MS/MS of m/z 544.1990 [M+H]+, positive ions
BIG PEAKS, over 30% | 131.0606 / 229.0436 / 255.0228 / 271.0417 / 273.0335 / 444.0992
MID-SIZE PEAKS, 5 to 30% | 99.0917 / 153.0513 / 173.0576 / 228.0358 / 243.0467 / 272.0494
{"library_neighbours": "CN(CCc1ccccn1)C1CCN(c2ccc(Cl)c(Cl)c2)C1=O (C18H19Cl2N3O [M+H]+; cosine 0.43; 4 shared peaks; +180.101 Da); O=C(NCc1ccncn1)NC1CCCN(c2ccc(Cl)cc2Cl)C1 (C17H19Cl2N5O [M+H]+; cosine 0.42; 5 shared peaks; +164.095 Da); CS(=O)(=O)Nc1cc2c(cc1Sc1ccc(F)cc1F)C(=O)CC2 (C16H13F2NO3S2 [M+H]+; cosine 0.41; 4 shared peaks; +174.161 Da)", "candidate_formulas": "C27H28F3N5O2S (+0.3 ppm), C23H31ClF5N3O4 (-1.1 ppm), C31H33Cl2F2NO (+1.8 ppm), C28H31ClFN3O5 (-3.5 ppm), C14H33ClF2N9O7P (+3.7 ppm); 227 CHNOPSFCl formulas within 5 ppm", "formula": "C27H28F3N5O2S", "groups": "amide, tertiary amine, benzene ring, piperazine, thiophene, imidazole, trifluoromethyl", "smiles": "C1CN(Cc2ccc3ncn(-c4cc(OC(C)c5ccccc5C(F)(F)F)c(C(N)=O)s4)c3c2)CCN1C", "instrument": "Orbitrap ID-X", "collision_energy": "stepped or merged NCE 20/30/60"}
